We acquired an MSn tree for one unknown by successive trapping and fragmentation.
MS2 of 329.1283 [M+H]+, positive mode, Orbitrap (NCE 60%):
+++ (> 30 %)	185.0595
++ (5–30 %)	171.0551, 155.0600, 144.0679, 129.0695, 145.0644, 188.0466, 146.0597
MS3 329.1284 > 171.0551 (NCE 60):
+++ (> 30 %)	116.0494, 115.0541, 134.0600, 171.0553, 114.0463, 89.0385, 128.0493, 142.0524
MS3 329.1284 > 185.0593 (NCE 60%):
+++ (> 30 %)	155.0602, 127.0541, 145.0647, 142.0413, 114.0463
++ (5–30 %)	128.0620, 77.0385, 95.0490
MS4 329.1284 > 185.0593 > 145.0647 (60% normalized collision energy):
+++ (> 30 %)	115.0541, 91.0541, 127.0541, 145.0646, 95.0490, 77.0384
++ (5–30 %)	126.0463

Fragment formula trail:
C21H17N2O2+ -(C11H10O)-> C10H7N2O+
C21H17N2O2+ -(C9H8N2)-> C12H9O2+ -(C2O)-> C10H9O+
{"formula": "C21H16N2O2", "smiles": "COc1cc2ccccc2cc1C(=O)Nc1cccc2ncccc12"}
